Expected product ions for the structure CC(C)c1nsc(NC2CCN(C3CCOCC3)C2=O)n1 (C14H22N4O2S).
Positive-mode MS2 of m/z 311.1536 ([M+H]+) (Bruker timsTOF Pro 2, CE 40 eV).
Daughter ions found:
strong (>30%): 70.0654 [C4H8N+] 114.0919 [C6H12NO+] 169.1100 170.0753 [C7H12N3S+] 182.0751 [C8H12N3S+]
medium (5-30%): 67.0546 [C5H7+] 83.0493 [C5H7O+] 84.0445 [C4H6NO+] 98.0719 101.0173 102.0373 130.0445 [C4H8N3S+] 153.0495 [C7H9N2S+] 168.1026 [C9H14NO2+] 172.0713 211.1005 [C9H15N4S+] 214.1024 [C9H16N3OS+] 227.0972 [C9H15N4OS+] 242.0955 311.1520
Collision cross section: 176.3
